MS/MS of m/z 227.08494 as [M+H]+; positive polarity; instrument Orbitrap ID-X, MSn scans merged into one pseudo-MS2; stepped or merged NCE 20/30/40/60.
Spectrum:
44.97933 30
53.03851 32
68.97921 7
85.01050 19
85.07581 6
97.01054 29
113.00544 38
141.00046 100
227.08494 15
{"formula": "C10H14N2O2S", "smiles": "O=C(O)c1ccc(CN2CCNCC2)s1"}
